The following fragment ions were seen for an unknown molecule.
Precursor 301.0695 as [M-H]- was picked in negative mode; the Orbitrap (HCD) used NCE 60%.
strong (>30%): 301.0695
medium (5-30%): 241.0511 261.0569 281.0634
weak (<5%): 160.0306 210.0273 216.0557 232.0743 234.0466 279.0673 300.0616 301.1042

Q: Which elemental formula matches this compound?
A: C15H9F3N4
Q: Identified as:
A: 2-(trifluoromethyl)-5,2'-bis(1H-benzimidazole)
Q: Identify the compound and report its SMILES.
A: FC(F)(F)c1nc2ccc(-c3nc4ccccc4[nH]3)cc2[nH]1
